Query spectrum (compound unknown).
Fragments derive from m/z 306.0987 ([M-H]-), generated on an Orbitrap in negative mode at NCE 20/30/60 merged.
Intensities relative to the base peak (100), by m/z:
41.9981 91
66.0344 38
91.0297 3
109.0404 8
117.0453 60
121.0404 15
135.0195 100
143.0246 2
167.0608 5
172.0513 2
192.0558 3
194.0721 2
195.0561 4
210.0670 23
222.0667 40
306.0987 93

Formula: C16H13N5O2
Smiles: Cc1nc(Cn2cccc2C(=O)Nc2cccc(C#N)c2)no1
